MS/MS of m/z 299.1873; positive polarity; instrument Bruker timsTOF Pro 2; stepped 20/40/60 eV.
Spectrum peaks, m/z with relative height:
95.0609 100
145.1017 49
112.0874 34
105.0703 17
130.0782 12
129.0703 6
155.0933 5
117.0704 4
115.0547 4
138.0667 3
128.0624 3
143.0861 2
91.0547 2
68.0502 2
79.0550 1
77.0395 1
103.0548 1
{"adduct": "[M+H]+", "neutral_mass": "298.1794", "formula": "C17H22N4O", "smiles": "Cc1ccc2c(c1)C(NC(=O)NCc1cn(C)cn1)C(C)C2"}
